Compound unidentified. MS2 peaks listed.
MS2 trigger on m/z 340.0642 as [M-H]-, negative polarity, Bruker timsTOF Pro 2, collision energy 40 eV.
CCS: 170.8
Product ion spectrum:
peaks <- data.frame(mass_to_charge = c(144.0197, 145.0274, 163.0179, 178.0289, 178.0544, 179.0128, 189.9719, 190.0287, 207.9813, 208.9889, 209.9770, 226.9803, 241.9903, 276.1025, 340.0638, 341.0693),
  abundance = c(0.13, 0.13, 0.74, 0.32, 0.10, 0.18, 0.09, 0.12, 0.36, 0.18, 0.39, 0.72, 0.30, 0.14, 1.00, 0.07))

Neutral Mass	341.0709
Precursor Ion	C13H14F4NO3S-
Formula	C13H15F4NO3S
Smiles	C(F)(F)(F)c1cc(S(=O)(=O)NCC2CCCOC2)ccc1F
